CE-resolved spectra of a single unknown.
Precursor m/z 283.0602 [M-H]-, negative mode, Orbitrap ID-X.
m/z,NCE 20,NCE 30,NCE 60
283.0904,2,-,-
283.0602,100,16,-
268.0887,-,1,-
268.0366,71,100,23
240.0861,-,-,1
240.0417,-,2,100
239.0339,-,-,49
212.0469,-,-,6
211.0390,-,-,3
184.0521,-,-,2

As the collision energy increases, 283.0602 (C16H11O5-) gives way to 240.0417 (C14H8O4-) as the dominant ion.
formula	C16H12O5
smiles	COc1c(O)c(C)cc2c1C(=O)c1c(O)cccc1C2=O
name	Obtusifolin
main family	Fabaceae
